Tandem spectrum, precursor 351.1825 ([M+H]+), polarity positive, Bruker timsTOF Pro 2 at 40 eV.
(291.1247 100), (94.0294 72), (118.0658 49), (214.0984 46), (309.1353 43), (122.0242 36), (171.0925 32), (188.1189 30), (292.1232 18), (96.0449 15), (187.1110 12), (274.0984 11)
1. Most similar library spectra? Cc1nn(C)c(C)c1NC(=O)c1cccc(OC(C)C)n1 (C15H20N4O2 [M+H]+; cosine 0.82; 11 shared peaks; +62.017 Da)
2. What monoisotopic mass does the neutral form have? 350.1743
3. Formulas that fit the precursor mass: C15H25F3N4S (+0.1 ppm), C20H22N4O2 (+2.7 ppm), C14H24F2N4O4 (-3.8 ppm); 44 CHNOPSFCl formulas within 10 ppm
4. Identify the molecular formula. C20H22N4O2
5. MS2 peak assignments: 291.1247 C17H15N4O+; 118.0658 C8H8N+; 94.0294 C5H4NO+
6. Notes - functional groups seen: amide; benzene ring; pyridine; pyrazole
7. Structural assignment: Cc1nn(-c2ccccc2)c(C)c1NC(=O)c1cccc(OC(C)C)n1
